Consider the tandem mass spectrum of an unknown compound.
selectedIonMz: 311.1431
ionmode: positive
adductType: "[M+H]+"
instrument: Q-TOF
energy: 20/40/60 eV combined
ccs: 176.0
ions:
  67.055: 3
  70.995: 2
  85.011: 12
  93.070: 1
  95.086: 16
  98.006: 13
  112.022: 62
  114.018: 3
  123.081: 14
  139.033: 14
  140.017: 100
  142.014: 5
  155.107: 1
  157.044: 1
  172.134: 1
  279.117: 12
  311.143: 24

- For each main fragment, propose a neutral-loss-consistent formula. 140.017 C6H6NOS+; 139.033 C6H7N2S+; 123.081 C8H11O+; 112.022 C5H6NS+; 95.086 C7H11+
- Give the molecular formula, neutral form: C15H22N2O3S
- 2D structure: COC(=O)C1CCCCCC1NC(=O)CCc1cscn1
